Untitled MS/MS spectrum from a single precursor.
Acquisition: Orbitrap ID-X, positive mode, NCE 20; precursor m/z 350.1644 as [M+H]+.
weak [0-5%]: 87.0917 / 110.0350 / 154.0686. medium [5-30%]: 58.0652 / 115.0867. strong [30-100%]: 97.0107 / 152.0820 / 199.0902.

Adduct [M+H]+ -> M = 350.1644 - 1.0073 = 349.1571 Da
There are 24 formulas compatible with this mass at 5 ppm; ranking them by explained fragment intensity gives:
C16H23N5O2S -0.4 ppm, 100%
C13H24FN5O3S -3.6 ppm, 100%
C11H24ClN9S +2.1 ppm, 94%
Fragment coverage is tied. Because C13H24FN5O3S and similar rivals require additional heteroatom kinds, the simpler C16H23N5O2S is chosen (-0.4 ppm; RDBE 8).
How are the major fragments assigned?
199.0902 C9H15N2OS+, loss of C7H9N3O
152.0820 C7H10N3O+, loss of C9H14N2OS
115.0867 C5H11N2O+, loss of C11H13N3OS
97.0107 C5H5S+, loss of C11H19N5O2
58.0652 C3H8N+, loss of C13H16N4O2S
Which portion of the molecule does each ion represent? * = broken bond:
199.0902 *NC(CC)C(=O)NCc1cccs1
152.0820 *C(=O)Nc1ccnn1CCC
115.0867 *CNC(=O)C(CC)N*
97.0107 *Cc1cccs1
The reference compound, CCCn1nccc1NC(=O)NC(CC)C(=O)NCc1cccs1, has the formula C16H23N5O2S.
